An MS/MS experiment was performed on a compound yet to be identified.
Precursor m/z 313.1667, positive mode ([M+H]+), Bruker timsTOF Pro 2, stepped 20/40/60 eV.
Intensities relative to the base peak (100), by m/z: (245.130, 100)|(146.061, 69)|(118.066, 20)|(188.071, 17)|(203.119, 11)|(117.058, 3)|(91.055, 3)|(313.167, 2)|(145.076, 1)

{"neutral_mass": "312.1586", "precursor_ion": "C17H21N4O2+", "fragments": "245.130 C14H17N2O2+, 203.119 C12H15N2O+, 188.071 C11H10NO2+, 146.061 C9H8NO+, 118.066 C8H8N+, 117.058 C8H7N+", "diagnostic_ions": "91.055 = benzyl/tropylium", "formula": "C17H20N4O2", "groups": "amide, benzene ring, imidazole", "smiles": "CC(=O)N1CCc2cc(C(=O)NC(C)Cn3ccnc3)ccc21", "name": "1-acetyl-N-[1-(1H-imidazol-1-yl)propan-2-yl]-2,3-dihydro-1H-indole-5-carboxamide"}
